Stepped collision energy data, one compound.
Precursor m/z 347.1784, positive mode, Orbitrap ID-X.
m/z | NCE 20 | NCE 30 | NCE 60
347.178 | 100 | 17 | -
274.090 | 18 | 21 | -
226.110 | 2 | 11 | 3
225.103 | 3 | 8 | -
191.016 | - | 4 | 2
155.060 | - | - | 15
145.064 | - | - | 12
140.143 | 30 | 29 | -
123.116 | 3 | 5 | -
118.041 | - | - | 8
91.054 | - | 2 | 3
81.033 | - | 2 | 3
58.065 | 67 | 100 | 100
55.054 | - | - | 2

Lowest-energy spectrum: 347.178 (C19H27N2O2S+) on top. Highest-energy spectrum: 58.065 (C3H8N+) on top.
Adduct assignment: [M+H]+
Formula: C19H26N2O2S
Identify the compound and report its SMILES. c1cccc2cccc(S(=O)(=O)NC3CC(C)(C)NC(C)(C)C3)c12
